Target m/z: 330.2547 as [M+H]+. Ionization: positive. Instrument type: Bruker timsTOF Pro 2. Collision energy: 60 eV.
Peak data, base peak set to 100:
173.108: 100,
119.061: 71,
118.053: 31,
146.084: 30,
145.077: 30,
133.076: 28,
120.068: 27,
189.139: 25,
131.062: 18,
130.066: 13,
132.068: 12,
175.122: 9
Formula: C20H31N3O
Fragments: 173.108 C11H13N2+, 146.084 C9H10N2+, 145.077 C9H9N2+, 119.061 C7H7N2+, 118.053 C7H6N2+
Rdbe: 7
Smiles: C(Nc1ccccc1N1CCCCC1)C(=O)NC1CCCCCC1
